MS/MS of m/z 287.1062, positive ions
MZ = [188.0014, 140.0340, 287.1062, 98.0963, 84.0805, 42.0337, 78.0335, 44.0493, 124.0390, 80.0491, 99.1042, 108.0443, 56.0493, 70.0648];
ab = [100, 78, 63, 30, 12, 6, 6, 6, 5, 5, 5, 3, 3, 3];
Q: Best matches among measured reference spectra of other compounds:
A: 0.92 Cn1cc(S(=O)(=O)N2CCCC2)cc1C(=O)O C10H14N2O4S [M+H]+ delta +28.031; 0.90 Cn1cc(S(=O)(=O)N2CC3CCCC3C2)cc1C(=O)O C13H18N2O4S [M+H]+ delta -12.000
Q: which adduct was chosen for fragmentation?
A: [M+H]+
Q: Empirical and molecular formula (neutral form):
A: C12H18N2O4S
Q: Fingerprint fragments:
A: 84.0805 = tetrahydropyridinium (piperidine type)
Q: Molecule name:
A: 1-METHYL-4-[(3-METHYLPIPERIDIN-1-YL)SULFONYL]-1H-PYRROLE-2-CARBOXYLIC ACID
Q: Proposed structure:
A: N1(S(=O)(=O)c2cc(C(=O)O)n(C)c2)CCCC(C)C1
Q: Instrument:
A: Orbitrap ID-X
Q: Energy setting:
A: stepped or merged NCE 20/30/60
